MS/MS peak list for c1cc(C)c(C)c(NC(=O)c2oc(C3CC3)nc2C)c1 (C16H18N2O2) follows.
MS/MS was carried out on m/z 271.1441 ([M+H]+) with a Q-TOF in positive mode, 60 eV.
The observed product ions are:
mz	Rel. Int.	label
68.0501	0.27	C4H6N+
77.0390	0.78	C6H5+
79.0549	0.47
91.0545	0.20	C7H7+
94.0657	1.00	C6H8N+
103.0548	0.42	C8H7+
105.0704	0.63	C8H9+
143.0736	0.21
